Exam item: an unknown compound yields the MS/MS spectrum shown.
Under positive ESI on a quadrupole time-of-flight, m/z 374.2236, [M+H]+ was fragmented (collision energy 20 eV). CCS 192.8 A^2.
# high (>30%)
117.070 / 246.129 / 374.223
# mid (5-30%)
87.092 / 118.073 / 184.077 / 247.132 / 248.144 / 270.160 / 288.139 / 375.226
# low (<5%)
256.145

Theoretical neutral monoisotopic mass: 373.2154. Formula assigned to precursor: C24H28N3O+. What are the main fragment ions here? 270.160 C16H20N3O+; 256.145 C15H18N3O+; 184.077 C12H10NO+; 117.070 C9H9+; 87.092 C4H11N2+. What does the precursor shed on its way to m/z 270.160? C8H8. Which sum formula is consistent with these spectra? C24H27N3O. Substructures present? amide; tertiary amine; benzene ring; indole; piperazine. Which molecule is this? 3-(1H-indol-3-yl)-1-[4-(3-phenylprop-2-en-1-yl)piperazin-1-yl]propan-1-one. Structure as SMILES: O=C(CCc1c[nH]c2ccccc12)N1CCN(CC=Cc2ccccc2)CC1.
